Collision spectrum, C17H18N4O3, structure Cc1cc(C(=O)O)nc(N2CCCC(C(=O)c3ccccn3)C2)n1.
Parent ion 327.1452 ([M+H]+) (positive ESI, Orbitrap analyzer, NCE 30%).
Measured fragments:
122.0710 25 C6H8N3+
130.0649 25 C9H8N+
136.0867 22 C7H10N3+
146.0598 48 C9H8NO+
156.0805 99 C11H10N+
160.0755 23 C10H10NO+
174.0912 58 C11H12NO+
180.0766 85 C8H10N3O2+
186.1023 21 C11H12N3+
237.1133 85 C14H13N4+
248.1179 114
265.1445 999 C16H17N4+
281.1396 34 C16H17N4O+
283.1553 79 C16H19N4O+
309.1343 178 C17H17N4O2+
327.1448 132 C17H19N4O3+
